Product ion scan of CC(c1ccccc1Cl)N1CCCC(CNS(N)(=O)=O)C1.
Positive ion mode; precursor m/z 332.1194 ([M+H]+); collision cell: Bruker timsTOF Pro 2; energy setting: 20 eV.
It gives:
115.1234 317
139.0315 448
177.0700 144
194.0964 322
332.1197 999
CCS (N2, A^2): 171.1
